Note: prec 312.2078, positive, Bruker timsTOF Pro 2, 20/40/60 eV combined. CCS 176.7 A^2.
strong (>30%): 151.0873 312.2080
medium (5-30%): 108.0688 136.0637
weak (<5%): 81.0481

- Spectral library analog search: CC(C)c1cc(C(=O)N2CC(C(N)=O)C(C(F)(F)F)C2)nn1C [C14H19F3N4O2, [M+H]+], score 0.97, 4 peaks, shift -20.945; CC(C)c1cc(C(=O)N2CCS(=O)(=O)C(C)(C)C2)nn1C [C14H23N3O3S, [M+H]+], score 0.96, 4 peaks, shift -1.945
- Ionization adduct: [M+H]+
- Possible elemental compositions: C11H27ClFN7 (+1.5 ppm), C19H25N3O (+2.4 ppm), C14H31FNO3P (-6.5 ppm), C15H31ClFNO2 (-7.1 ppm); 15 CHNOPSFCl formulas within 10 ppm
- Proposed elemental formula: C19H25N3O
- Which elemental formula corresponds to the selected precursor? C19H26N3O+
- Peak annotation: 151.0873 C8H11N2O+; 136.0637 C7H8N2O+; 108.0688 C6H8N2+
- how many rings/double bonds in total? 9
- Annotation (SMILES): CC(C)c1cc(C(=O)N2CCCC2Cc2ccccc2)nn1C
